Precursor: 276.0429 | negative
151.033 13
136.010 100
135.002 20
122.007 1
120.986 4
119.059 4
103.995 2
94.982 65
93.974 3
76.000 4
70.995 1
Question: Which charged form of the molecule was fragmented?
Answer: [M-H]-
Question: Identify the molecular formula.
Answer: C10H10F3N3OS
Question: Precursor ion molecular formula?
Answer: C10H9F3N3OS-
Question: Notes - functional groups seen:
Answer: amide, thiophene, pyrazole, trifluoromethyl
Question: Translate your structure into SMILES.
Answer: Cc1nn(C)c2sc(C(=O)NCC(F)(F)F)cc12
Question: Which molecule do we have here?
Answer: 1,3-dimethyl-N-(2,2,2-trifluoroethyl)-1H-thieno[2,3-c]pyrazole-5-carboxamide
Question: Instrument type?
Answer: Bruker timsTOF Pro 2
Question: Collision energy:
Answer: 60 eV
Question: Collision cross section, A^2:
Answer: 169.0
